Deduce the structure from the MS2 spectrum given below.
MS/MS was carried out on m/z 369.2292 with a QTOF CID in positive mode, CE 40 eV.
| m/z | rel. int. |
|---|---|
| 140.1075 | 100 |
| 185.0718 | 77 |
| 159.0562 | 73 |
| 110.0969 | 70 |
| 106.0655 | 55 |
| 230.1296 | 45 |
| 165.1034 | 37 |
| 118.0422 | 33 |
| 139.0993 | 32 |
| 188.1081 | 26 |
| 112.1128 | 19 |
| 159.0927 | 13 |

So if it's [M+H]+, the molecule itself is 369.2292 - 1.0073 = 368.2219 Da.
Mass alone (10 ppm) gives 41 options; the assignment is C21H28N4O2, error +1.9 ppm, RDBE 10.
Given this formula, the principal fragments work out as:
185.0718 C11H9N2O+, loss of C10H20N2O
159.0562 C9H7N2O+, loss of C12H22N2O
140.1075 C8H14NO+, loss of C13H15N3O
110.0969 C7H12N+, loss of C14H17N3O2
106.0655 C7H8N+, loss of C14H21N3O2
Q: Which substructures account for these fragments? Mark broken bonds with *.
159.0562 *Cc1ccc(-c2nc(*)no2)cc1
140.1075 *C1CN2CCCCC2CO1
110.0969 *CC1CCCCN1C*
On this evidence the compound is 3-{octahydropyrido[2,1-c][1,4]oxazin-3-yl}-5-{4-[(pyrrolidin-1-yl)methyl]phenyl}-1,2,4-oxadiazole (C21H28N4O2), SMILES c1cc(-c2nc(C3CN4CCCCC4CO3)no2)ccc1CN1CCCC1.
